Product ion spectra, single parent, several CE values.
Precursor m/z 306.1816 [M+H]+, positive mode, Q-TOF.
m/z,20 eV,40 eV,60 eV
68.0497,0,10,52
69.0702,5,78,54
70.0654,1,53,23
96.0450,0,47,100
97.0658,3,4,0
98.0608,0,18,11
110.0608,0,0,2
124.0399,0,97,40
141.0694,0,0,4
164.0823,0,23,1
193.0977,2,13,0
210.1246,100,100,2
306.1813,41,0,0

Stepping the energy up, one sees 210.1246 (C10H16N3O2+) lose its lead to 96.0450 (C5H6NO+).
Q: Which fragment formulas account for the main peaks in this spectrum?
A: 210.1246 C10H16N3O2+, 193.0977 C10H13N2O2+, 164.0823 C8H10N3O+, 124.0399 C6H6NO2+, 98.0608 C5H8NO+, 96.0450 C5H6NO+, 70.0654 C4H8N+, 69.0702 C5H9+
Q: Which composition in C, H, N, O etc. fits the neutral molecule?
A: C16H23N3O3
Q: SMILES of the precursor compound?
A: c1(C)nc(C)oc1C(=O)NC1CCN(C(=O)C2CCCC2)C1
Q: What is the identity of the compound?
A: N-(1-cyclopentanecarbonylpyrrolidin-3-yl)-2,4-dimethyl-1,3-oxazole-5-carboxamide
